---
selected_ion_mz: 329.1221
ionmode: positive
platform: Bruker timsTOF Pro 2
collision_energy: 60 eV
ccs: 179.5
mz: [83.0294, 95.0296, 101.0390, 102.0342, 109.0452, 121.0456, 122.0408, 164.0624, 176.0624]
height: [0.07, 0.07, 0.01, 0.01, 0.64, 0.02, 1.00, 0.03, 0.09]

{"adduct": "[M+H]+", "formula": "C17H14F2N4O", "smiles": "O=C(Cc1ccc(F)cc1)NCc1nc(-c2ccc(F)cc2)n[nH]1"}
